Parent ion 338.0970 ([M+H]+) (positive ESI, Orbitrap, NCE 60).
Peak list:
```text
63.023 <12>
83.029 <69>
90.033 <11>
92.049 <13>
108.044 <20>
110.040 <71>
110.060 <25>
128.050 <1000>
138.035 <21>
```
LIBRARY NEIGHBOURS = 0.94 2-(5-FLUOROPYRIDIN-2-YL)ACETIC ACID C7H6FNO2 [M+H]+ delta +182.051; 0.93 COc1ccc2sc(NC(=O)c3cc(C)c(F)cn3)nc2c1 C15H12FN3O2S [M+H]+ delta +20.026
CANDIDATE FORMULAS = C15H16FN3O3S (+0.2 ppm), C17H20ClNO2S (-1.8 ppm), C11H19ClF3NO5 (-2.0 ppm), C16H9F2N7 (+2.9 ppm); 41 CHNOPSFCl formulas within 5 ppm
FORMULA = C15H16FN3O3S
PRECURSOR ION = C15H17FN3O3S+
FRAGMENTS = 110.040 C6H5FN+
SMILES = CN(C)S(=O)(=O)c1cccc(NC(=O)Cc2ccc(F)cn2)c1
